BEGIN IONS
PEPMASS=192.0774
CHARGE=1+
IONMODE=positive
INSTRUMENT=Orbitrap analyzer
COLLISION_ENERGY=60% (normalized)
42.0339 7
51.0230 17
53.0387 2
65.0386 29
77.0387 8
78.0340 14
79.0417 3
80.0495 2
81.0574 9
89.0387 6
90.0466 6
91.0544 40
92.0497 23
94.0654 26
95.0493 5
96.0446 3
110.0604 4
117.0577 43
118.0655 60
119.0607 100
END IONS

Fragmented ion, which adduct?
[M+H]+
Formula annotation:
C9H9N3O2
Main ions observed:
81.0574 C5H7N+, 78.0340 C5H4N+, 65.0386 C5H5+, 51.0230 C4H3+
The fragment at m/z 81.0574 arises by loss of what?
C4H3N2O2
SMILES:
Cn1ccc(-c2cc(C(=O)O)[nH]n2)c1
